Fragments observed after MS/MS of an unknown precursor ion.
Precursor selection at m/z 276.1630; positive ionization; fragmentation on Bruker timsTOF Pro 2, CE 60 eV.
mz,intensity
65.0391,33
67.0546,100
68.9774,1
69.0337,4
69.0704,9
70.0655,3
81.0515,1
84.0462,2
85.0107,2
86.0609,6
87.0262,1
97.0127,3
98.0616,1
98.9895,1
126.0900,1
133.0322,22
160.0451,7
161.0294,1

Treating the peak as [M+H]+ leaves a neutral of 276.1630 - 1.0073 = 275.1557 Da.
Formula: C13H25NO3S, +0.8 ppm, RDBE 2 (one of 7 candidates at 10 ppm).
The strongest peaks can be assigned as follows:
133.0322 C5H9O2S+, loss of C8H17NO
86.0609 C4H8NO+, loss of C9H18O2S
69.0704 C5H9+, loss of C8H17NO3S
67.0546 C5H7+, loss of C8H19NO3S
65.0391 C5H5+, loss of C8H21NO3S
Suggested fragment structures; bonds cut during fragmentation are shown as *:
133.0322 *C1CCS(=O)(=O)CC1
86.0609 *C(=O)N(*)C(C)C
Note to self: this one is CC(C)CN(C(=O)C1CCS(=O)(=O)CC1)C(C)C, C13H25NO3S.
